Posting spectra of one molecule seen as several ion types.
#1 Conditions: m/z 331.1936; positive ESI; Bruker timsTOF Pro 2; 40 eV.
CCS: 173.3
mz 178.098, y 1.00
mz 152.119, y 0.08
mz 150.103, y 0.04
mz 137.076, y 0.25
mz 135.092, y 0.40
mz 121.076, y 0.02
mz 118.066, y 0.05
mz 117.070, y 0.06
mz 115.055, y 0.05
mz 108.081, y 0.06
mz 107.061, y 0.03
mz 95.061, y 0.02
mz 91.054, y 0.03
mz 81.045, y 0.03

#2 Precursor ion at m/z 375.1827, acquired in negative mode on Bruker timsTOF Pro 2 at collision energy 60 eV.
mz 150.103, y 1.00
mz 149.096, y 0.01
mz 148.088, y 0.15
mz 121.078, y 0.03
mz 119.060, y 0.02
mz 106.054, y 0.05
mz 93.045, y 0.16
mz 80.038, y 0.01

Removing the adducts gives 330.1863 from 331.1936 as [M+H]+, 330.1845 from 375.1827 as [M+HCOO]-.
Candidate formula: C18H23FN4O. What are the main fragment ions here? from the [M+HCOO]- precursor, 150.103 C8H12N3-, 148.088 C8H10N3-, 106.054 C6H6N2-, 93.045 C5H5N2-. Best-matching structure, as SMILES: Cc1ccc(C(C)NC(=O)N2CCC(c3c[nH]cn3)CC2)cc1F.
